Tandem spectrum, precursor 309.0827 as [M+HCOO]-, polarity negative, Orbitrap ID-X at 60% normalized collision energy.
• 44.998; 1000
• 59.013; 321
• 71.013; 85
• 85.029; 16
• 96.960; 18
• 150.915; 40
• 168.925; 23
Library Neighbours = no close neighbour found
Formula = C10H16O8
Class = Organic oxygen compounds > Organooxygen compounds > Carbohydrates and carbohydrate conjugates
Smiles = C1(O)C(O)C(CO)OC(OC2COC(=O)C2)C1O
Name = Kinsenoside
